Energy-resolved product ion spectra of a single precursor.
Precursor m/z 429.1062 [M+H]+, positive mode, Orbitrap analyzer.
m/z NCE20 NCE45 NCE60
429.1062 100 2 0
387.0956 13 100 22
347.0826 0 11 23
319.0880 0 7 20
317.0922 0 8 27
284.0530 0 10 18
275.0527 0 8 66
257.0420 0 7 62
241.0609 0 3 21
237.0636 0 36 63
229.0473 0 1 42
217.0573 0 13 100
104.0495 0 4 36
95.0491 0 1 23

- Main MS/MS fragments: 387.0956 C20H14F3N2O3+; 347.0826 C20H12FN2O3+; 317.0922 C19H13N2O3+; 257.0420 C12H8F3O3+; 229.0473 C11H8F3O2+
- Candidate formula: C22H15F3N2O4
- Suggested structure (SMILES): CC(=O)Oc1ccc2c(=O)c(-c3cnn(-c4ccccc4)c3)c(C(F)(F)F)oc2c1C
